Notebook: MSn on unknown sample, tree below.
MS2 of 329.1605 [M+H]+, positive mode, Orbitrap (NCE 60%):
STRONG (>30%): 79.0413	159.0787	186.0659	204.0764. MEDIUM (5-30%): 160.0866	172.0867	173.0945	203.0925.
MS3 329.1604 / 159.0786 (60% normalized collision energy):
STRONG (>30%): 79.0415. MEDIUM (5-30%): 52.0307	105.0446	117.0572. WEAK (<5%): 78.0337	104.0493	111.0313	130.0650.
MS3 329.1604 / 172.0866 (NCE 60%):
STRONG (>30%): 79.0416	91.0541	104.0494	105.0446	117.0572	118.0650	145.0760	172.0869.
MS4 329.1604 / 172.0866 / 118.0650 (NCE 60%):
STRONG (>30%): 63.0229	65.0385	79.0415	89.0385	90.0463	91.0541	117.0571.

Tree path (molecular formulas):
C17H21N4O3+, minus C8H12NO3 gives C9H9N3+
C17H21N4O3+, minus C7H11NO3 gives C10H10N3+, minus C2H2N2 gives C8H8N+
- Neutral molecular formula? C17H20N4O3
- Structure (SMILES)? n1ccc(-c2cc(C(=O)N3CCCCC3CC(=O)O)n(C)n2)cc1
